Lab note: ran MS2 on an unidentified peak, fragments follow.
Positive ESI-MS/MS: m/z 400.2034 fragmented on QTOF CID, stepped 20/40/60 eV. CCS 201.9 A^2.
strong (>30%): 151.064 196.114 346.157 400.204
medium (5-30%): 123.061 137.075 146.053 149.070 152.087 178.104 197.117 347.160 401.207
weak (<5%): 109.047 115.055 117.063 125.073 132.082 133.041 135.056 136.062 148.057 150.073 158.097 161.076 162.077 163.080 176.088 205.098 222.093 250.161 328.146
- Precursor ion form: [M+H]+
- What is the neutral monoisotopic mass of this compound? 399.1958
- Parent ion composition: C22H27FN3O3+
- Annotate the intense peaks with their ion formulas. 346.157 C18H21FN3O3+, 196.114 C11H15FNO+, 178.104 C11H13FN+, 152.087 C9H11FN+, 137.075 C9H10F+
- Assignment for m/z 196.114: C11H15FNO+
- Lost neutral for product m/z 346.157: C4H6
- Top-ranked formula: C22H26FN3O3
- RDB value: 11
- Structural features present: urea; benzene ring; pyridine; morpholine; aryl fluoride
- Molecular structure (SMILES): Cc1cc(C2CN(C(=O)NCc3ccnc(OCC4CC4)c3)CCO2)ccc1F
